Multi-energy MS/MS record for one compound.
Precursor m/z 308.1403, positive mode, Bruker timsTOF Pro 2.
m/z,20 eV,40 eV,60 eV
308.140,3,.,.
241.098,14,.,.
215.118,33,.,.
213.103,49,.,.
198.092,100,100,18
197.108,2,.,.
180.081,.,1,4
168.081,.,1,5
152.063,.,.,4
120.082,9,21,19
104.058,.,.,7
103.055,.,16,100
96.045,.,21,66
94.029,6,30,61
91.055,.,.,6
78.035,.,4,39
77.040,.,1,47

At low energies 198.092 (C13H12NO+) dominates the spectrum; 103.055 (C8H7+) does so at high energies.
{"adduct": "[M+H]+", "formula": "C18H17N3O2", "smiles": "O=C(NC(Cn1ccccc1=O)c1ccccc1)c1ccc[nH]1"}
